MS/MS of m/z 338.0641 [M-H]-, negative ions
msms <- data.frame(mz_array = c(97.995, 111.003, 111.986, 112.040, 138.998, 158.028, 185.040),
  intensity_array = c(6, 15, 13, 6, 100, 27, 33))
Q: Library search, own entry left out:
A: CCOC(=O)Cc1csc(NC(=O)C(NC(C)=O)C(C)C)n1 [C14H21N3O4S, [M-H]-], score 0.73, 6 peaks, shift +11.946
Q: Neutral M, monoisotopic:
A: 339.0711
Q: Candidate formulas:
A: C12H17ClF2N3O2P (-0.4 ppm), C14H17N3O3S2 (+0.7 ppm), C13H13F4NO5 (-4.7 ppm), C9H19ClFNO9 (-5.5 ppm); 92 CHNOPSFCl formulas within 10 ppm
Q: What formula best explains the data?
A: C14H17N3O3S2
Q: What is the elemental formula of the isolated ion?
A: C14H16N3O3S2-
Q: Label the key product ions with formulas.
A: 185.040 C7H9N2O2S-; 158.028 C6H8NO2S-; 138.998 C5H3N2OS-; 111.986 C4H2NOS-; 111.003 C4H3N2S-; 97.995 C3H2N2S-
Q: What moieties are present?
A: ester, urea, thiophene, thiazole
Q: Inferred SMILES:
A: CCOC(=O)Cc1csc(NC(=O)NCCc2cccs2)n1
Q: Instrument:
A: Bruker timsTOF Pro 2
Q: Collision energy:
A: 40 eV
Q: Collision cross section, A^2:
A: 185.7
